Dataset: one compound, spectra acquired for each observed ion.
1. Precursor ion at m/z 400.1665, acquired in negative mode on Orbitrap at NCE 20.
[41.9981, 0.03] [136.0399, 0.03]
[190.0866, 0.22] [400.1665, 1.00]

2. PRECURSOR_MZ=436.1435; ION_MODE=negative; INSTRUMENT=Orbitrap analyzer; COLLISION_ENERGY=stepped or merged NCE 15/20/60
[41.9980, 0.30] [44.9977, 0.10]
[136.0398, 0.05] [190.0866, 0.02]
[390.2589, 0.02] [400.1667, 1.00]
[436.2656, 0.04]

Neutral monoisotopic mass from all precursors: 401.1738 from 400.1665 as [M-H]-; 401.1741 from 436.1435 as [M+Cl]-.
Formula	C24H23N3O3
Fragments	from the [M+Cl]- precursor, 400.1667 C24H22N3O3-; 136.0398 C7H6NO2-; 41.9980 CNO-
Smiles	O=C(Nc1ccc(CNC(=O)c2ccccc2OCC2CC2)cc1)c1ccncc1
